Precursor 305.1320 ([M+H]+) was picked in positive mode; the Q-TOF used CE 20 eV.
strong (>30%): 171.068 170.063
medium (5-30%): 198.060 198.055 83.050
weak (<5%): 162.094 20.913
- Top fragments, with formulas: 198.060 C9H12NO2S+; 198.055 C12H8NO2+; 170.063 C8H12NOS+; 83.050 C5H7O+
- What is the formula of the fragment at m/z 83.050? C5H7O+
- Elemental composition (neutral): C16H20N2O2S
- Identify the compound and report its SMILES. Cc1ccccc1NC(=O)C1CSCN1C(=O)C1CCC1
